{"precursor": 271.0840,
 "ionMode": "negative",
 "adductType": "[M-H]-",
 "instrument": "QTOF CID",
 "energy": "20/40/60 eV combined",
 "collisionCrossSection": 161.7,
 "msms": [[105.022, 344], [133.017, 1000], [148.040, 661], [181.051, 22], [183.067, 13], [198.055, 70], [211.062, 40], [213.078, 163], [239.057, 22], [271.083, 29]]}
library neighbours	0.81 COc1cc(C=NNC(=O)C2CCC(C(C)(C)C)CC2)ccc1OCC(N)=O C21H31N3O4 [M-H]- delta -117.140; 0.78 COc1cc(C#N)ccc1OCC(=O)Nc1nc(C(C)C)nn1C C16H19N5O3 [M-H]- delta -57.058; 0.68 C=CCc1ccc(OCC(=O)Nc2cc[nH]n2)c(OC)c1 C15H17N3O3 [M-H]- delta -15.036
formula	C13H12N4O3
smiles	COc1cc(C#N)ccc1OCC(=O)Nc1cc[nH]n1
name	2-(4-cyano-2-methoxyphenoxy)-N-(1H-pyrazol-3-yl)acetamide
